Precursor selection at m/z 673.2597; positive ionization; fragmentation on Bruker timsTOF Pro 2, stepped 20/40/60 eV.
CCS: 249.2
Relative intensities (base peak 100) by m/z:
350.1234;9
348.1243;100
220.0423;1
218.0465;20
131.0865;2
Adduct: [2M+Na]+
Fragments: 348.1243 C16H23NNaO4S+; 218.0465 C6H13NNaO4S+
Formula: C16H23NO4S
Rdbe: 6
Groups: ester; methoxy; sulfonamide; benzene ring
Name: methyl 2,2-dimethyl-3-[(1,2,3,4-tetrahydronaphthalen-1-yl)sulfamoyl]propanoate
Smiles: COC(=O)C(C)(C)CS(=O)(=O)NC1CCCc2ccccc21
